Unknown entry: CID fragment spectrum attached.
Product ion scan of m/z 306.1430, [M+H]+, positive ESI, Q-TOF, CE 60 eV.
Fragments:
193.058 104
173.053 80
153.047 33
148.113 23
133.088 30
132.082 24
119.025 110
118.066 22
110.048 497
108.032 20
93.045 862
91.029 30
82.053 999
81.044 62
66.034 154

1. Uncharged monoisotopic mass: 305.1351
2. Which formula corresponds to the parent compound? C13H18F3N3O2
3. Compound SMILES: CCC(CC)NC(=O)Nc1ccnc(OCC(F)(F)F)c1
